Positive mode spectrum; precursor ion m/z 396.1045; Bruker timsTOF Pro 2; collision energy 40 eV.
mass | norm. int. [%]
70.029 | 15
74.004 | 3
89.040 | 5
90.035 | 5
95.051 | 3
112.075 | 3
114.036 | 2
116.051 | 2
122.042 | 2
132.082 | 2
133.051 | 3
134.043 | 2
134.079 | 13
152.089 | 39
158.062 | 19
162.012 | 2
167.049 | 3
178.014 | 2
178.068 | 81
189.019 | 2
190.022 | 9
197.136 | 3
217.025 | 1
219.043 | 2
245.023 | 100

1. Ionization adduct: [M+H]+
2. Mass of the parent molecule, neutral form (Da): 395.0961
3. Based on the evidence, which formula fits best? C17H16ClF2N5O2
4. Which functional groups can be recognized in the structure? nitrile, urea, benzene ring, morpholine, pyrazole, aryl chloride
5. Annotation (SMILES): CC1(C(F)F)CN(C(=O)Nc2ccn(-c3ccc(Cl)cc3C#N)n2)CCO1
